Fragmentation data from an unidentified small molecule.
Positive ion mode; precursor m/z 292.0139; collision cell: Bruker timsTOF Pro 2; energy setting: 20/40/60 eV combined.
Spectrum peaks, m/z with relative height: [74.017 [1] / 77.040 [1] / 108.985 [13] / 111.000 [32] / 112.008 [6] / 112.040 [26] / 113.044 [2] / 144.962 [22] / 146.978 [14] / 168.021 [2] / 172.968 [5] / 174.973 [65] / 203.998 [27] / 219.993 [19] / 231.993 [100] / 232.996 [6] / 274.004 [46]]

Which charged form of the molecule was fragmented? [M+H]+. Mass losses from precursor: H2O (water) to 274.004, C2H4O2 (acetic acid) to 231.993. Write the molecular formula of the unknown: C11H11Cl2NO4. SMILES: O=C(O)CCNC(=O)COc1ccc(Cl)cc1Cl. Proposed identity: 3-[2-(2,4-dichlorophenoxy)acetamido]propanoic acid.
